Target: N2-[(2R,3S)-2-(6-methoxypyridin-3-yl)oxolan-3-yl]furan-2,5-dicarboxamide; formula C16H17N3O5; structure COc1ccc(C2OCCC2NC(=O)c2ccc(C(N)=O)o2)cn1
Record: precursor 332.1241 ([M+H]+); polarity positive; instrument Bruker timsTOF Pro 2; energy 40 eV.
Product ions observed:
138.0190:100 95.0133:23 122.0607:16 150.0556:12 178.0869:11 217.0619:10 160.0764:8 242.0822:6 145.0528:6 136.0398:5 134.0608:5 139.0030:4 163.0633:4 148.0764:4 177.1031:4 128.0501:3 150.0920:3 188.0709:3 146.0597:3
